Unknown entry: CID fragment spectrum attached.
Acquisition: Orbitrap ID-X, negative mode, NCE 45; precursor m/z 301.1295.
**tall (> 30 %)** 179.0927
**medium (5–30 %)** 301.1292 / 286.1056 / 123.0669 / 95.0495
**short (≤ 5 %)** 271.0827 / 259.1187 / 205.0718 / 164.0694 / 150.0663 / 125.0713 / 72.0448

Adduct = [M-H]-
Neutral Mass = 302.1379
Precursor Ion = C15H17N4O3-
Fragments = 179.0927 C8H11N4O-; 123.0669 C5H7N4-; 95.0495 C6H7O-
Formula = C15H18N4O3
Rdbe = 9
Groups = amide, lactam, furan, pyrazole
Smiles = Cc1cc(C(=O)Nc2nn(C)c3c2CC(C)C(=O)N3)c(C)o1
